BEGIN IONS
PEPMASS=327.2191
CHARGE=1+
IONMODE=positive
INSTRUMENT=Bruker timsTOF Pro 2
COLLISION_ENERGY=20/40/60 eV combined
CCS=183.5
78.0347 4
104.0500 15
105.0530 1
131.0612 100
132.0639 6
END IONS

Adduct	[M+H]+
Precursor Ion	C19H27N4O+
Formula	C19H26N4O
Rdbe	9
Smiles	O=C(C1CCC(NCc2cnn3ccccc23)C1)N1CCCCC1
